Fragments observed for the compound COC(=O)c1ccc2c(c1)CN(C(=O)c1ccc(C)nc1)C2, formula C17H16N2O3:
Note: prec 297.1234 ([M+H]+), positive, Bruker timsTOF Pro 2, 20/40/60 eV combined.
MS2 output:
- s > 30 %: 122.061 [C7H8NO+] 297.125 [C17H17N2O3+]
- m 5–30 %: 92.050 [C6H6N+] 93.058 [C6H7N+] 94.066 [C6H8N+] 176.071 [C10H10NO2+]
- w ≤ 5 %: 78.035 [C5H4N+] 117.058 [C8H7N+] 120.045 [C7H6NO+] 147.056 [C8H7N2O+]
